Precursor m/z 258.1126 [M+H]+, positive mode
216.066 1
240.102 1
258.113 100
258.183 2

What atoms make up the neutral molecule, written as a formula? C15H15NO3
Is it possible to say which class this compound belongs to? Organoheterocyclic compounds > Quinolines and derivatives > Quinolones and derivatives
So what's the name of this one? Haplamine
SMILES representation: COc1ccc2[nH]c(=O)c3c(c2c1)OC(C)(C)C=C3
Predominant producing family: Rutaceae
MS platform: Orbitrap ID-X
Collision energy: NCE 20%
